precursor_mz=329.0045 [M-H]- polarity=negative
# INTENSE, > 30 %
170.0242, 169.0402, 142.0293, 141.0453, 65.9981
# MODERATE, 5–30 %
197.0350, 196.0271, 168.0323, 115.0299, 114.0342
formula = C14H6N2O8
np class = Alkaloids > Nicotinic acid alkaloids
smiles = O=C(O)c1cc(C(=O)O)c2c(n1)C(=O)C(=O)c1cc(C(=O)O)[nH]c1-2
name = pyrroloquinoline quinone
main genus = Theonella
instrument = Orbitrap ID-X
collision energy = NCE 60%
